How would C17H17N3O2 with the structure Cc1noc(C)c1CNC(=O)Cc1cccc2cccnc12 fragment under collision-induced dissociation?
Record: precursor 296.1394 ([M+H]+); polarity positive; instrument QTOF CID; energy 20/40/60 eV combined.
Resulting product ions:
+, ≤ 5 %:
116.0514
++, 5–30 %:
110.0609 / 115.0550 / 141.0584 / 296.1402
+++, > 30 %:
142.0661 / 170.0613
CCS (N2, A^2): 169.9
